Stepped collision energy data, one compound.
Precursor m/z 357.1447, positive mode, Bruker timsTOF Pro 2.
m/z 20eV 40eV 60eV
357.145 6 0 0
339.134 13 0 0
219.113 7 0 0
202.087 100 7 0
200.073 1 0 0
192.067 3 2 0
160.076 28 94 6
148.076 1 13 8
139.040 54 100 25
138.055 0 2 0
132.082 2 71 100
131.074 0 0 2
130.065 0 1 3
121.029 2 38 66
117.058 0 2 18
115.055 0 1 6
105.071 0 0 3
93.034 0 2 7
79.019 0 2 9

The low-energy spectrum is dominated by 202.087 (C12H12NO2+), the high-energy spectrum by 132.082 (C9H10N+).
{"adduct": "[M+H]+", "fragments": "339.134 C19H19N2O4+, 202.087 C12H12NO2+, 160.076 C10H10NO+, 148.076 C9H10NO+, 139.040 C7H7O3+, 132.082 C9H10N+, 121.029 C7H5O2+, 117.058 C8H7N+", "formula": "C19H20N2O5", "smiles": "O=C1CCc2ccccc2N1CCC(=O)NCc1cc(C(=O)O)c(C)o1"}
